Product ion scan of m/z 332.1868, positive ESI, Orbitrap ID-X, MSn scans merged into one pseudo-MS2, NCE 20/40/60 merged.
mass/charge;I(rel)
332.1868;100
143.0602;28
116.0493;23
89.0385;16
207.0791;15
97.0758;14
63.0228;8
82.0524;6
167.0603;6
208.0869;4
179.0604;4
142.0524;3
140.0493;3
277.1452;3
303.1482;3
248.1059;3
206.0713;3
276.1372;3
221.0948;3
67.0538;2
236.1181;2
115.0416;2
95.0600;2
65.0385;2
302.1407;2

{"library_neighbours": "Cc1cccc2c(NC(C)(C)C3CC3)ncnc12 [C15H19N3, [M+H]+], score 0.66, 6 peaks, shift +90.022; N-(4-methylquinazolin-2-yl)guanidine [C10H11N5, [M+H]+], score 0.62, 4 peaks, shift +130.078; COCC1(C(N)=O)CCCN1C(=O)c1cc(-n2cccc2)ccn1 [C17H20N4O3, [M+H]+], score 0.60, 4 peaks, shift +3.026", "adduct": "[M+H]+", "neutral_mass": "331.1797", "candidate_formulas": "C20H21N5 (-0.5 ppm), C14H28F3NO2S (+0.7 ppm), C9H23F2N7O4 (+4.7 ppm); 15 CHNOPSFCl formulas within 5 ppm", "formula": "C20H21N5", "fragments": "208.0869 C13H10N3+; 207.0791 C13H9N3+; 143.0602 C9H7N2+; 97.0758 C5H9N2+; 82.0524 C4H6N2+", "smiles": "CCCc1cc(-n2ccnc2CC)n2ncc(-c3ccccc3)c2n1"}
